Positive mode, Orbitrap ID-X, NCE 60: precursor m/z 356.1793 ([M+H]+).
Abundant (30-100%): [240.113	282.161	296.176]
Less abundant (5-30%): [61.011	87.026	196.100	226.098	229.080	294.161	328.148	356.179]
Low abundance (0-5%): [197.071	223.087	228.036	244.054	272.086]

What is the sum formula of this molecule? C20H25N3OS. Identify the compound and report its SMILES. C1CN(c2ccc(-c3ccc(C(=O)NC(C)CC)cc3)cn2)CCS1. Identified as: N-(BUTAN-2-YL)-4-[6-(THIOMORPHOLIN-4-YL)PYRIDIN-3-YL]BENZAMIDE.
